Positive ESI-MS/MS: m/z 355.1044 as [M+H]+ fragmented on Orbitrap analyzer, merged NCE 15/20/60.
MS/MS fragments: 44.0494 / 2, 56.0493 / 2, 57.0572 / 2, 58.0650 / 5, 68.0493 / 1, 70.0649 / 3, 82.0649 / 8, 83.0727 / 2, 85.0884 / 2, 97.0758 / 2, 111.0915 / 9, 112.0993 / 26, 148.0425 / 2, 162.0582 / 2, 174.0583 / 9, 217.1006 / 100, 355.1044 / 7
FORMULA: C12H17F3N4O3S
RDBE: 5
GROUPS: tertiary amine, sulfonamide, trifluoromethyl
SMILES: O=S(=O)(C1CC1)N1CCCN(Cc2nnc(C(F)(F)F)o2)CC1
